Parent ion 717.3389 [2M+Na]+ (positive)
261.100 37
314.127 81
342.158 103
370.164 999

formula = C20H21N5O
groups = amide, benzene ring, pyridine, pyrrolidine
smiles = n1cccc2cccc(C(=O)N3CCCC3Cn3cc(C4CC4)nn3)c12
instrument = Bruker timsTOF Pro 2
collision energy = 20/40/60 eV combined
ccs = 258.3
